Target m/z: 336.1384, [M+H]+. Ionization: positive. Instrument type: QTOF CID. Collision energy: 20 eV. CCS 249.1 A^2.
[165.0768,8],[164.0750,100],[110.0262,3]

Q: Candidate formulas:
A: C16H21N3O3S (+2.3 ppm), C21H18FNO2 (-3.1 ppm), C18H22ClNO3 (+6.9 ppm); 60 CHNOPSFCl formulas within 10 ppm
Q: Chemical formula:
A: C16H21N3O3S
Q: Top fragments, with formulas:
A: 164.0750 C6H14NO2S+
Q: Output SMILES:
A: CC1CCS(=O)(=O)CCN1C(=O)NCCc1cccc(C#N)c1
